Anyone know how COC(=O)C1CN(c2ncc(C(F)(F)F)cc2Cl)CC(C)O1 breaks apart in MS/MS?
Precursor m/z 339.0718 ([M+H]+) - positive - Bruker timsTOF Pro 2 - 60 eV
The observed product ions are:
179.9827: 999 = C6H2ClF3N+, 221.0095: 494 = C8H5ClF3N2+, 209.0096: 394 = C7H5ClF3N2+, 159.9765: 159 = C6HClF2N+, 146.0220: 88 = C6H3F3N+, 197.9935: 74, 181.9983: 73 = C6H4ClF3N+, 206.9942: 52 = C7H3ClF3N2+, 197.0096: 42 = C6H5ClF3N2+, 235.0253: 38 = C9H7ClF3N2+, 165.0270: 38, 173.0329: 32 = C7H4F3N2+
